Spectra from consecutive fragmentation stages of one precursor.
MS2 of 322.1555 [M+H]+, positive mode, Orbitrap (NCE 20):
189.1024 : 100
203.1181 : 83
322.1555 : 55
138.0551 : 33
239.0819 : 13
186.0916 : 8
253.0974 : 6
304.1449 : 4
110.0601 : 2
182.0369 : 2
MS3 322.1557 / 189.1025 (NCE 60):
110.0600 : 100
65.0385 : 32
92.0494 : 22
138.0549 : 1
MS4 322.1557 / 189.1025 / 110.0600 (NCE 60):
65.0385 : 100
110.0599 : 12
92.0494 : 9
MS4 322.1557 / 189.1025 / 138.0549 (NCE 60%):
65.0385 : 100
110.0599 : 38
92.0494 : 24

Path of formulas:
C19H20N3O2+, minus C8H7NO gives C11H13N2O+, minus C5H5N gives C6H8NO+
Assigned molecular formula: C19H19N3O2. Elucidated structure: Cc1ccc(C(=O)N2CCCCC2c2nc3ccccc3o2)nc1. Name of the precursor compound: 2-[1-(5-methylpyridine-2-carbonyl)piperidin-2-yl]-1,3-benzoxazole.
